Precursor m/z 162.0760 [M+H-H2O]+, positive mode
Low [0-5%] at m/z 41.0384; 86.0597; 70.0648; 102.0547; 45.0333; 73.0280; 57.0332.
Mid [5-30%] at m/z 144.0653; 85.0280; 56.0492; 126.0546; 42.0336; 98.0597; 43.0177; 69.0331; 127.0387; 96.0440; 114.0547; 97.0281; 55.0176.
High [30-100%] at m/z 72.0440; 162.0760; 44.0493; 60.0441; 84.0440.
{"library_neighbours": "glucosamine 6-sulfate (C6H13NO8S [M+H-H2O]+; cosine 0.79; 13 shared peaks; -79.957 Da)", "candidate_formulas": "C6H13NO5 (-0.5 ppm)", "formula": "C6H13NO5", "class": "Organic oxygen compounds > Organooxygen compounds > Carbohydrates and carbohydrate conjugates", "np_class": "Carbohydrates / Aminosugars and aminoglycosides", "smiles": "NC(C=O)C(O)C(O)C(O)CO", "name": "(2R,3R,4S,5R)-2-amino-3,4,5,6-tetrahydroxyhexanal", "reported_from": "Escherichia coli", "instrument": "Orbitrap ID-X", "collision_energy": "merged NCE 15/20/60"}
